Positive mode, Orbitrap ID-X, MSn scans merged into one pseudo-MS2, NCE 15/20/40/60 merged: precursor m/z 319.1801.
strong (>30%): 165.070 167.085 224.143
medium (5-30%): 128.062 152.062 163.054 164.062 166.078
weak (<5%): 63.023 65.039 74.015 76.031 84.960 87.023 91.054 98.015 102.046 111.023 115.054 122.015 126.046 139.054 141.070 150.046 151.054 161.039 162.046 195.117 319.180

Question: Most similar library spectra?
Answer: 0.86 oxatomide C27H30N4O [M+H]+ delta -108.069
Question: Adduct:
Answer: [M+H]+
Question: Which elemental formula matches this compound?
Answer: C21H22N2O
Question: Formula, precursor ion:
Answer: C21H23N2O+
Question: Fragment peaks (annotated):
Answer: 224.143 C16H18N+, 167.085 C13H11+, 165.070 C13H9+
Question: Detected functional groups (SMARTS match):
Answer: secondary amine, benzene ring, pyridine
Question: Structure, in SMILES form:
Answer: CC(CNCc1ccc(-c2ccccc2)cc1)Oc1ccccn1
Question: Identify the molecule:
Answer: N-(biphenyl-4-ylmethyl)-2-(pyridin-2-yloxy)propan-1-amine
